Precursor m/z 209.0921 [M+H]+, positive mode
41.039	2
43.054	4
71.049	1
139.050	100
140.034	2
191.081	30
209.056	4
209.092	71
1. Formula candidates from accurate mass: C10H12N2O3 (+0.2 ppm), C8H14F2N2S (+1.2 ppm), C5H13ClN6O (+4.3 ppm)
2. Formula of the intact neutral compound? C10H12N2O3
3. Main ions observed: 191.081 C10H11N2O2+, 139.050 C6H7N2O2+, 43.054 C3H7+
4. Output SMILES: CC(C)C(=O)Nc1cc(C(=O)O)ccn1
5. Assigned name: 2-isobutyramidoisonicotinic acid
6. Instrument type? Orbitrap ID-X
7. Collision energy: NCE 20
